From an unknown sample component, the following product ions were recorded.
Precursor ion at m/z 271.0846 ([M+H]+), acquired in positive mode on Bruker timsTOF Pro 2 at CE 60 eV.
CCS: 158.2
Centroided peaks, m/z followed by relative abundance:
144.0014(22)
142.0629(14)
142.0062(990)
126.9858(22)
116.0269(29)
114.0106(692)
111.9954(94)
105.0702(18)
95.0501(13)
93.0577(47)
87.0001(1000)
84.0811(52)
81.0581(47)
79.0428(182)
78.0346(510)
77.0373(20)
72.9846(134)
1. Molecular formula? C12H15ClN2O3
2. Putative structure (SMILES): Cn1cc(Cl)cc1C(=O)NC(C)(C(=O)O)C1CC1
